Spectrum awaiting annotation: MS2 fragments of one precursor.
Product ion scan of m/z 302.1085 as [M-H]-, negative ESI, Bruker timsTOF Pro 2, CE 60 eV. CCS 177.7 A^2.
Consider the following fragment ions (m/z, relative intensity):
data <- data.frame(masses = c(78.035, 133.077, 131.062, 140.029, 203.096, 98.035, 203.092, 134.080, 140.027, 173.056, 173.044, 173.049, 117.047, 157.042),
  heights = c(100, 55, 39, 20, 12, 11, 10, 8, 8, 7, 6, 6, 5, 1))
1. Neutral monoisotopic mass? 303.1154
2. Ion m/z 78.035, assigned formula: C5H4N-
3. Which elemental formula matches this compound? C14H17N5OS
4. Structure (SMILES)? C(=O)(Nc1nc(C2CC2)ns1)N(C)C(C)c1cccnc1
